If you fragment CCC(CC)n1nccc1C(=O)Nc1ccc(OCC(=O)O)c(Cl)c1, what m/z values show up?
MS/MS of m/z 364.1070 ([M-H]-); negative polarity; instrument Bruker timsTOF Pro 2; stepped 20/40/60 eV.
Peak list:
strong (>30%): 305.095 167.986 [C7H3ClNO2-]
medium (5-30%): 140.999 276.055 [C13H11ClN3O2-] 364.108 [C17H19ClN3O4-] 320.118 [C16H19ClN3O2-] 284.141 [C16H18N3O2-]
weak (<5%): 235.015 290.069 [C14H13ClN3O2-]
Ion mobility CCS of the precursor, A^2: 189.5
